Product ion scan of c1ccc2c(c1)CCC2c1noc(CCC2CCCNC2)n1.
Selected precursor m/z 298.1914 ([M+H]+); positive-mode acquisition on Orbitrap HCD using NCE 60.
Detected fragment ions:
117.0695:100 96.0804:32 115.0539:18 91.0539:5
